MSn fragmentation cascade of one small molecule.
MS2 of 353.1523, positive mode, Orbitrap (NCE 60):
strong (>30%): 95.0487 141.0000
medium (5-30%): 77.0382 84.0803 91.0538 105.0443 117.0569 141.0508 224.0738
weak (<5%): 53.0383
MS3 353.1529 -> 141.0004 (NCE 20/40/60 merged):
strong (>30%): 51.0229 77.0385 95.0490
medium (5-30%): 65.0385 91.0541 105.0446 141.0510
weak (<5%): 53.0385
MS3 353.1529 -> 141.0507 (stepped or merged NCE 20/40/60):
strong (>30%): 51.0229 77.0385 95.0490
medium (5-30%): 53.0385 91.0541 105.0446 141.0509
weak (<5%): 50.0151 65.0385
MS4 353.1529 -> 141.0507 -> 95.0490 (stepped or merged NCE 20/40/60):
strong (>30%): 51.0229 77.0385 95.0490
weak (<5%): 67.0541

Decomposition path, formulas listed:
C17H25N2O4S+ -(C11H20N2O2)-> C6H5O2S+
1. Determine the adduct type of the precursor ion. [M+H]+
2. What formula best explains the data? C17H24N2O4S
3. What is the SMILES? O=C(NCC1CCCO1)C1CCCCN1S(=O)(=O)c1ccccc1
